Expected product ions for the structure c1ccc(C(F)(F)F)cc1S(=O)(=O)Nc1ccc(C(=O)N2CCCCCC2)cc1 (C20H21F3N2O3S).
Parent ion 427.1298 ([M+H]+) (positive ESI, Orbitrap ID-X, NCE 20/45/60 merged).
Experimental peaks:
55.054 | 9; 70.065 | 2; 83.085 | 2; 91.041 | 3; 93.057 | 3; 98.096 | 9; 100.112 | 5; 119.036 | 49; 120.044 | 18; 126.091 | 4; 218.141 | 43; 244.056 | 4; 310.035 | 6; 328.025 | 54; 407.123 | 3; 427.129 | 100
